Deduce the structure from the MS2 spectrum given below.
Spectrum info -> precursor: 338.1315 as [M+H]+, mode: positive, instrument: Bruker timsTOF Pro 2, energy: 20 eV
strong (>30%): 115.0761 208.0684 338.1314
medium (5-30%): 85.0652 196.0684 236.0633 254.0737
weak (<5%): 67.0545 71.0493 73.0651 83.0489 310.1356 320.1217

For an [M+H]+ ion, the uncharged species has mass 338.1315 - 1.0073 = 337.1242 Da.
Formula: C16H17F2N3O3, +1.3 ppm, RDBE 9 (one of 61 candidates at 10 ppm).
Proposed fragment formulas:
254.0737 C11H10F2N3O2+, loss of C5H8O
236.0633 C11H8F2N3O+, loss of C5H10O2
208.0684 C10H8F2N3+, loss of C6H10O3
196.0684 C9H8F2N3+, loss of C7H10O3
115.0761 C6H11O2+, loss of C10H7F2N3O
85.0652 C5H9O+, loss of C11H9F2N3O2
Substructure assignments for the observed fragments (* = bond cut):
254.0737 *OCC(=O)Nc1cc(-c2c(F)cccc2F)[nH]n1
236.0633 *CC(=O)Nc1cc(-c2c(F)cccc2F)[nH]n1
196.0684 *Nc1cc(-c2c(F)cccc2F)[nH]n1
115.0761 *COCC1CCCO1
Spectrum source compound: O=C(COCC1CCCO1)Nc1cc(-c2c(F)cccc2F)[nH]n1, C16H17F2N3O3.
